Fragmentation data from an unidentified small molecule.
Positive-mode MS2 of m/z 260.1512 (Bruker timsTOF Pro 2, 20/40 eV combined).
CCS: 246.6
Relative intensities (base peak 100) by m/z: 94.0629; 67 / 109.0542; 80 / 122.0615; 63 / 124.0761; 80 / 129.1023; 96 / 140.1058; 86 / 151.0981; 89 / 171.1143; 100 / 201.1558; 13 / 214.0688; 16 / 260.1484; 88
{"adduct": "[M+H]+", "neutral_mass": "259.1433", "precursor_ion": "C13H18N5O+", "fragments": "151.0981 C7H11N4+, 124.0761 C7H10NO+, 94.0629 C6H8N+", "formula": "C13H17N5O", "name": "3-{1-[(2-cyclopropyl-1,3-oxazol-5-yl)methyl]pyrrolidin-3-yl}-4H-1,2,4-triazole", "smiles": "n1c[nH]c(C2CCN(Cc3cnc(C4CC4)o3)C2)n1"}
